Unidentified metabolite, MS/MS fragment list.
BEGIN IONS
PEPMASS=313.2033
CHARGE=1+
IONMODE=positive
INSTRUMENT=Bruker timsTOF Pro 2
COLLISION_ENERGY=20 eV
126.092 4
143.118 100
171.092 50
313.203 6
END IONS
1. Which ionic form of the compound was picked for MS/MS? [M+H]+
2. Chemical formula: C18H24N4O
3. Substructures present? amide, tertiary amine, benzene ring, piperidine, pyrazole
4. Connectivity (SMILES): Cc1ccc(-c2n[nH]cc2CN2CC(C(N)=O)CCC2C)cc1
